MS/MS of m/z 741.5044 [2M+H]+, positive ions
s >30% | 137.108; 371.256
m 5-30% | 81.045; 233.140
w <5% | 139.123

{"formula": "C20H30N6O", "fragments": "371.256 C20H31N6O+; 233.140 C12H17N4O+; 137.108 C8H13N2+; 81.045 C4H5N2+", "groups": "amide, tertiary amine, piperazine, pyrazole", "smiles": "CC(C)(C)n1cc(CN2CCN(C(=O)c3[nH]nc4c3CCCC4)CC2)cn1", "instrument": "Bruker timsTOF Pro 2", "collision_energy": "20/40/60 eV combined", "ccs": "283.1"}
